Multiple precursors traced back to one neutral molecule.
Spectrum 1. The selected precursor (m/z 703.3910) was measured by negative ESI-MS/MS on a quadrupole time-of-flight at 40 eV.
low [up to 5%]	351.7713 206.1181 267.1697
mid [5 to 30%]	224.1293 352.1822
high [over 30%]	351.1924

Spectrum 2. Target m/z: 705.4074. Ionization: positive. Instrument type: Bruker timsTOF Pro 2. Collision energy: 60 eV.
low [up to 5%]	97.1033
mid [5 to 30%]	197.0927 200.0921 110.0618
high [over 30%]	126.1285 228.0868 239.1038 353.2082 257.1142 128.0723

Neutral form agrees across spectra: 352.1991 from 703.3910 as [2M-H]-; 352.2001 from 705.4074 as [2M+H]+.
Formula: C18H28N2O5
Fragments: from the [2M+H]+ precursor, 128.0723 C6H10NO2+; 126.1285 C8H16N+; 110.0618 C6H8NO+
Smiles: CC1CCC(N2CC(C(=O)N3CCOC(CC(=O)O)C3)CC2=O)CC1
